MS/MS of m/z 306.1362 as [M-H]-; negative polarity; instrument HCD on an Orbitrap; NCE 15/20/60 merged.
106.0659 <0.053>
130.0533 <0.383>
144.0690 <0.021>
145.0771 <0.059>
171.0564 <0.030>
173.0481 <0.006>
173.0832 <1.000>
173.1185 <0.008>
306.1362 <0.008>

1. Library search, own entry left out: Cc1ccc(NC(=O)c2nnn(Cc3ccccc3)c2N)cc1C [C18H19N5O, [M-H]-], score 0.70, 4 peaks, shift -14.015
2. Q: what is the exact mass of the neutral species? 307.1433
3. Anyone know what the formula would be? C17H17N5O
4. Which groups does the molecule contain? urea, benzene ring
5. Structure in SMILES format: Cc1cn(-c2ccc(NC(=O)Nc3ccccc3C)cc2)nn1
6. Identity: DDX3-IN-1
